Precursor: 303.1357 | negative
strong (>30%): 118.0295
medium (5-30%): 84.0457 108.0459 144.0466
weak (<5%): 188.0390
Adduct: [M-H]-
Candidate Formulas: C16H20N2O4 (+2.2 ppm), C14H22F2N2OS (+2.9 ppm), C19H19F3 (-3.0 ppm), C14H17FN6O (-6.0 ppm), C11H18F2N6O2 (-9.7 ppm); 29 CHNOPSFCl formulas within 10 ppm
Formula: C16H20N2O4
Fragments: 144.0466 C9H6NO-; 118.0295 C7H4NO-; 108.0459 C6H6NO-; 84.0457 C4H6NO-
Smiles: CC1(C)CN(C(=O)CC2Oc3ccccc3NC2=O)CC1O
Instrument: Bruker timsTOF Pro 2
Collision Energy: 40 eV
